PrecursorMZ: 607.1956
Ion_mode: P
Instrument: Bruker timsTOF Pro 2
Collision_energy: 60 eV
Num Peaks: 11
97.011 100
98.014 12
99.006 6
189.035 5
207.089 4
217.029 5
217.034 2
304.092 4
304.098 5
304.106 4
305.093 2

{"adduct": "[2M+H]+", "formula": "C16H17NO3S", "groups": "amide, alcohol, benzene ring, pyrrolidine, thiophene", "smiles": "O=C(c1cccc(OCc2cccs2)c1)N1CCC(O)C1"}
